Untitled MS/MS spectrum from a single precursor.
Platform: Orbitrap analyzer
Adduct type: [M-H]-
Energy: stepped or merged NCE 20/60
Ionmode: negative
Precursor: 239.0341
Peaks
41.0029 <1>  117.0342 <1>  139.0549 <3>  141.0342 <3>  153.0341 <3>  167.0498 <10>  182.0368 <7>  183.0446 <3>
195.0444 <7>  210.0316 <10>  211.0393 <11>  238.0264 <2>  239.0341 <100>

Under [M-H]-, neutral M equals 239.0341 + 1.0073 = 240.0414 Da.
5 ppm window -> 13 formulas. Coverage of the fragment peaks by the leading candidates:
C8H9N4O3P +0.6 ppm, 13%
C7H5FN6O3 +2.8 ppm, 13%
C12H10F2OS -2.8 ppm, 72%
C14H8O4 -3.7 ppm, 100%
C6H10ClFN4O3 -4.9 ppm, 100%
Rather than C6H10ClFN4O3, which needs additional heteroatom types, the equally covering C14H8O4 is selected (-3.7 ppm, RDBE 11).
Fragments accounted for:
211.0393 C13H7O3-, loss of carbon monoxide (CO)
210.0316 C13H6O3-, loss of CHO
195.0444 C13H7O2-, loss of CO2
182.0368 C12H6O2-, loss of C2HO2
167.0498 C12H7O-, loss of C2O3
Compound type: Anthraquinones
This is 2,6-Dihydroxyanthraquinone (C14H8O4): O=C1c2ccc(O)cc2C(=O)c2ccc(O)cc21
